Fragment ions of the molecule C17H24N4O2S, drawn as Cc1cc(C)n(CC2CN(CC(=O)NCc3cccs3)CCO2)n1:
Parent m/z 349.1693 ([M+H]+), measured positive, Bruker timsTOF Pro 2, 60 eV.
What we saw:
m/z (Th): 82.065, 84.081, 94.065, 95.061, 97.011, 97.076, 99.006, 108.069, 109.076, 112.076, 123.092, 135.092, 137.107, 151.087, 153.103
RelativeIntensity: 4, 3, 5, 2, 100, 6, 4, 3, 30, 24, 11, 34, 2, 6, 50
Ion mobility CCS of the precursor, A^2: 180.3
